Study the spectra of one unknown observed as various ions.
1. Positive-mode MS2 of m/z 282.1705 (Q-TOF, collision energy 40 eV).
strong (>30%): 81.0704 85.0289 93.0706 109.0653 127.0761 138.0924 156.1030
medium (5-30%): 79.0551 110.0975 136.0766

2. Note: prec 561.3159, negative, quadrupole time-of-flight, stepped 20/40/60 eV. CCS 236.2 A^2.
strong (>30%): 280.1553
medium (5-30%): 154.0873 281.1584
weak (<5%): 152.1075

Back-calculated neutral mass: 281.1632 from 282.1705 as [M+H]+; 281.1616 from 561.3159 as [2M-H]-.
{"formula": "C15H23NO4", "fragments": "from the [M+H]+ precursor, 138.0924 C8H12NO+; 127.0761 C7H11O2+; 109.0653 C7H9O+; 85.0289 C4H5O2+; 81.0704 C6H9+", "smiles": "O=C(O)C1CC12CCN(C(=O)CCC1CCCO1)CC2"}
